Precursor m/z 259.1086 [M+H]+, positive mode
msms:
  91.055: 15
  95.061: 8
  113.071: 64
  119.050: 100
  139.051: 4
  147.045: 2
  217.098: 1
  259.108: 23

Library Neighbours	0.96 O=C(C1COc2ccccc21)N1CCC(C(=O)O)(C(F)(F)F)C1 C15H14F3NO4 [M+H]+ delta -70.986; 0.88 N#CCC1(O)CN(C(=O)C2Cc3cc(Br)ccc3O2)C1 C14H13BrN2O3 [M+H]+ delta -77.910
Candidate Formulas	C14H14N2O3 (+3.4 ppm), C9H15ClN6O (+6.7 ppm), C9H20FO5P (-7.4 ppm), C9H20F2N2S2 (-8.8 ppm); 25 CHNOPSFCl formulas within 10 ppm
Formula	C14H14N2O3
Fragments	139.051 C6H7N2O2+; 119.050 C8H7O+; 113.071 C5H9N2O+; 95.061 C5H7N2+; 91.055 C7H7+
Diagnostic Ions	91.055 = benzyl/tropylium
Smiles	N#CCC1(O)CN(C(=O)C2Cc3ccccc3O2)C1
Instrument	Bruker timsTOF Pro 2
Collision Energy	20 eV
